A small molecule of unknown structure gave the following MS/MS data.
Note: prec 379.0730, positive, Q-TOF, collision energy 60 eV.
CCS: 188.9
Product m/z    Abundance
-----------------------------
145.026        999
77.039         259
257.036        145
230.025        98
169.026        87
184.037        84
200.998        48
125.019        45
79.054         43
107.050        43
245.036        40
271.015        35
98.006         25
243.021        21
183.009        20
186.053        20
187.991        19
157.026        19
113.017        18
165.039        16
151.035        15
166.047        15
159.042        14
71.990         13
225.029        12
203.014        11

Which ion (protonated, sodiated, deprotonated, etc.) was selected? [M+H]+. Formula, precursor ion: C18H14F3N2O2S+. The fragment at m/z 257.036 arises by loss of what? C7H6O2. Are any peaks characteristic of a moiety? 77.039 = phenyl. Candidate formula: C18H13F3N2O2S. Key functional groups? amide, benzene ring, thiazole, aryl fluoride. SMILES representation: Fc1ccc(Cc2cnc(NC(=O)COc3ccccc3)s2)c(F)c1F.
